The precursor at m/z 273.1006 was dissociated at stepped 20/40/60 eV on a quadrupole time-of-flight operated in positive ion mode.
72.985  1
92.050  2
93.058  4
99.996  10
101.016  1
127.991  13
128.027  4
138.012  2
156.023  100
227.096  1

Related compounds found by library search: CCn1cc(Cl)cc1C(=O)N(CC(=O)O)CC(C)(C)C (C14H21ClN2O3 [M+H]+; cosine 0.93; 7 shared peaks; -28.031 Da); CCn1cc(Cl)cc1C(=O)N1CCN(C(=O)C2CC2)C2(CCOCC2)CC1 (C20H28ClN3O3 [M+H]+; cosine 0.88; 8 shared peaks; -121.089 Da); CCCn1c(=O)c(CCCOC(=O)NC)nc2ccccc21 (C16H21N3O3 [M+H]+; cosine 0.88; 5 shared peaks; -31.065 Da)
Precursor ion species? [M+H]+
Mass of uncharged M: 272.0928
Which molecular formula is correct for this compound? C12H17ClN2O3
Write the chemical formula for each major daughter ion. 156.023 C7H7ClNO+, 128.027 C6H7ClN+, 127.991 C5H3ClNO+, 99.996 C4H3ClN+, 93.058 C6H7N+
Which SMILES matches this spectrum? CCn1cc(Cl)cc1C(=O)NC(C(=O)O)C(C)C
